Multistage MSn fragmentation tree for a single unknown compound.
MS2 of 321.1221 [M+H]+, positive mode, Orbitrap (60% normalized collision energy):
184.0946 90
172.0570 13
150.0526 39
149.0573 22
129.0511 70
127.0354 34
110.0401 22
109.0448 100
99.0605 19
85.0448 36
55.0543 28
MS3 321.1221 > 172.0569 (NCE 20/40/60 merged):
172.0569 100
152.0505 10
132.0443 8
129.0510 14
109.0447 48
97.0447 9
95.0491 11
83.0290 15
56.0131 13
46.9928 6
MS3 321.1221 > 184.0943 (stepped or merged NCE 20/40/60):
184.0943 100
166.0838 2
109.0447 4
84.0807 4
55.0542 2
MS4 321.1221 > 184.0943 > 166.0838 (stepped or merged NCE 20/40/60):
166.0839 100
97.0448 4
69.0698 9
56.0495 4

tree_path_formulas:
C14H17F4N2O2+ -(C6H9F2NO)-> C8H8F2NO+
C14H17F4N2O2+ -(C7H4FNO)-> C7H13F3NO+ -(H2O)-> C7H11F3N+
Q: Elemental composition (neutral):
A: C14H16F4N2O2
Q: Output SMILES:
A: O=C(Nc1cccc(F)c1)N1CCC(C(O)C(F)(F)F)CC1
